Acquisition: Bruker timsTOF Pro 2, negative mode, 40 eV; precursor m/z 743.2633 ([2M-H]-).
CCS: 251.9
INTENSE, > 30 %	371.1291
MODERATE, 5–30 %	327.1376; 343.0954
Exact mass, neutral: 372.1355
What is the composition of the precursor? C32H47N4O12S2-
Fragment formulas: 327.1376 C15H23N2O4S-
Which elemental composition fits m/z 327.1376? C15H23N2O4S-
Molecular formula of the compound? C16H24N2O6S
Rings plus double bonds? 6
Substructure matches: carboxylic acid, tertiary amine, sulfonamide, benzene ring, piperazine
Any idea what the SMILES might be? C1CN(S(=O)(=O)c2ccc(OCC)c(OCC)c2)CCN1CC(=O)O
